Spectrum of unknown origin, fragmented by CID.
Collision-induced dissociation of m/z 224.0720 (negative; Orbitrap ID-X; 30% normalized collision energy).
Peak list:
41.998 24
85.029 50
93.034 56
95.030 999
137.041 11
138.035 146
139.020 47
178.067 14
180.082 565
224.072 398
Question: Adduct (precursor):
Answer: [M-H]-
Question: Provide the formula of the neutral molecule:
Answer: C11H12FNO3
Question: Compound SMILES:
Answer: CC(C)(NC(=O)c1ccc(F)cc1)C(=O)O
